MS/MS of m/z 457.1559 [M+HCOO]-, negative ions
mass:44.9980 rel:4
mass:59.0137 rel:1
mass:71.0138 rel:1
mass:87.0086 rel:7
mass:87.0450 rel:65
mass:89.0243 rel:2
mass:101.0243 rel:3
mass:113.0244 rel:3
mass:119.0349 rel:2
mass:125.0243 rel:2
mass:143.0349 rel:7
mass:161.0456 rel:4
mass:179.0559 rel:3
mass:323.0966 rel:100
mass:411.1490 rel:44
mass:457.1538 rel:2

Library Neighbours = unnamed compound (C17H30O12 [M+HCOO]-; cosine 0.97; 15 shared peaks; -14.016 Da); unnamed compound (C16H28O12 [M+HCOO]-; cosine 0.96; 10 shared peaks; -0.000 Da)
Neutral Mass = 412.1581
Candidate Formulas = C16H28O12 (-0.9 ppm), C14H29F4N2O3PS (+1.1 ppm), C19H21FN8S (-4.1 ppm), C13H29ClN8OS2 (-4.2 ppm); 80 CHNOPSFCl formulas within 5 ppm
Formula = C16H28O12
Neutral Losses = CH2O2 (formic acid from the adduct) to 411.1490
Smiles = CC(C)C(=O)OC1C(O)C(CO)OC(OC2OC(CO)C(O)C(O)C2O)C1O
Instrument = Orbitrap ID-X
Collision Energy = 20% (normalized)
